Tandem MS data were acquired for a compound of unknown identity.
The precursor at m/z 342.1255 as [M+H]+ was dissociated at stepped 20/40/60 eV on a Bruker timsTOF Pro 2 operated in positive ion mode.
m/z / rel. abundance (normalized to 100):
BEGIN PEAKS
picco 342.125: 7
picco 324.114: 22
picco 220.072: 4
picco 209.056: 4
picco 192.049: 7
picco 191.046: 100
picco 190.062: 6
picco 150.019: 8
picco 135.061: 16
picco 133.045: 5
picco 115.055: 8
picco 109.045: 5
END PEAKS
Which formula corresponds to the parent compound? C18H16FN3O3
In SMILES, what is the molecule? Cc1oc2ncn(C)c(=O)c2c1C(=O)NC1CC1c1ccc(F)cc1
